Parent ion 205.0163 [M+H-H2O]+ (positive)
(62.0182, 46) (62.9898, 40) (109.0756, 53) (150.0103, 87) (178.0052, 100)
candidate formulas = C10H7ClN2O2 (-0.1 ppm), C7H10O6S (-1.0 ppm), C7H11Cl2F3 (+2.7 ppm), C6H5F3N4S (+4.0 ppm); 10 CHNOPSFCl formulas within 5 ppm
formula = C10H7ClN2O2
smiles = O=C(O)c1cn[nH]c1-c1ccc(Cl)cc1
instrument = Orbitrap ID-X
collision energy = NCE 45%
